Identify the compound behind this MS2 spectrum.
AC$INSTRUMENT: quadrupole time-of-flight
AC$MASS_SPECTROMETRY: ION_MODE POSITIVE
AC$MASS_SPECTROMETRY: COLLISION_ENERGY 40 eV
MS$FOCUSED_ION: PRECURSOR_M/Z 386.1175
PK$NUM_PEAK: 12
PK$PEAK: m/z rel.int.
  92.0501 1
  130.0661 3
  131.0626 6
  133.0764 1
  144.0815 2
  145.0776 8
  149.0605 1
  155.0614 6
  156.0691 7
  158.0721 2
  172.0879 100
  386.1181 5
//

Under [M+H]+, neutral M equals 386.1175 - 1.0073 = 385.1102 Da.
Formula: C19H19N3O4S, +1.5 ppm, RDBE 12 (one of 134 candidates at 10 ppm).
MS2 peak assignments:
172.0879 C10H10N3+, loss of C9H10O4S
155.0614 C10H7N2+, loss of C9H13NO4S
145.0776 C9H9N2+, loss of C10H11NO4S
On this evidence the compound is methyl 2-{4-[(3-methyl-1-phenyl-1H-pyrazol-5-yl)sulfamoyl]phenyl}acetate (C19H19N3O4S), SMILES COC(=O)Cc1ccc(S(=O)(=O)Nc2cc(C)nn2-c2ccccc2)cc1.
